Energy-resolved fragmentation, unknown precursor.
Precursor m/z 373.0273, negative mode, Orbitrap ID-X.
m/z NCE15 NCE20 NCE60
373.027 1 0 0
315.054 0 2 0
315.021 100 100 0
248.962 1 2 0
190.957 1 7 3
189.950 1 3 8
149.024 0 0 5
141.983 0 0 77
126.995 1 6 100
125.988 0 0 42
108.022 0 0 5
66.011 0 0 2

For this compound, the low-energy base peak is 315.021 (C12H12ClN2O4S-) and the high-energy base peak is 126.995 (C6H4ClO-).
{"adduct": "[M-H]-", "formula": "C14H15ClN2O6S", "smiles": "CCc1onc(C)c1NS(=O)(=O)c1ccc(OCC(=O)O)c(Cl)c1"}
